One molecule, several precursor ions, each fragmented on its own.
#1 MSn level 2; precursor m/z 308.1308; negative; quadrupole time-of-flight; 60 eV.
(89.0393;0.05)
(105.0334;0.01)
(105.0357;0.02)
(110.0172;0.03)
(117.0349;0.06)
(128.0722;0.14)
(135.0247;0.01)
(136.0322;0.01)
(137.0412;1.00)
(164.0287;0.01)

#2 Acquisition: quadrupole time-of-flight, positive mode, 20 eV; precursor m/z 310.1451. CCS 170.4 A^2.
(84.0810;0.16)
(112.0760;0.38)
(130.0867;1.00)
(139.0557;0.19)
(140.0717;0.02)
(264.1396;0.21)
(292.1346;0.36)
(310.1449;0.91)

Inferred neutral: 309.1381 from 308.1308 as [M-H]-; 309.1378 from 310.1451 as [M+H]+
Q: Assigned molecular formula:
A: C16H20FNO4
Q: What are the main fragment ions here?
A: from the [M+H]+ precursor, 292.1346 C16H19FNO3+, 264.1396 C15H19FNO2+, 139.0557 C8H8FO+, 130.0867 C6H12NO2+, 112.0760 C6H10NO+
Q: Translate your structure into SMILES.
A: COc1ccc(CCC(=O)N2CCCC(C(=O)O)C2)cc1F
